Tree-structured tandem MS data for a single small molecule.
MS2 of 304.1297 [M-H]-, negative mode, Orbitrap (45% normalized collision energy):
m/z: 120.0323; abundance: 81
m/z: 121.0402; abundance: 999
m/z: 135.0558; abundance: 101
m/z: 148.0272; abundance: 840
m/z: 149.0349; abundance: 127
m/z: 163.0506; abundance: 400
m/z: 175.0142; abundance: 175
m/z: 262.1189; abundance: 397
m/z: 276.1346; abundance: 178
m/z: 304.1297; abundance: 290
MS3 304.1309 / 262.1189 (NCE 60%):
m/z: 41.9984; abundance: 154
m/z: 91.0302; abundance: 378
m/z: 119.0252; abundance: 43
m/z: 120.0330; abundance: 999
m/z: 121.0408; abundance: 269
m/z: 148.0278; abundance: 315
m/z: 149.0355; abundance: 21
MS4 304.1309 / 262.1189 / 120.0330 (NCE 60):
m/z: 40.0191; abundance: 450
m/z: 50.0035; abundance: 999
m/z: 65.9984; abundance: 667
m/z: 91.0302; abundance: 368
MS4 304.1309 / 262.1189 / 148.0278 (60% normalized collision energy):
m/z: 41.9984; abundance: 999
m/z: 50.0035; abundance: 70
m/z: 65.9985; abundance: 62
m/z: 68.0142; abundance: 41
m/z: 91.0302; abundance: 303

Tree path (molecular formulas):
C15H18N3O4-, minus C2H2O gives C13H16N3O3-, minus C7H12NO2 gives C6H4N2O-
C15H18N3O4-, minus C2H2O gives C13H16N3O3-, minus C6H12NO gives C7H4N2O2-
Q: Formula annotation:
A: C15H19N3O4
Q: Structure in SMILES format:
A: NC(C(=O)Nc1ccc2c(c1)OCC(=O)N2)C1CCOCC1
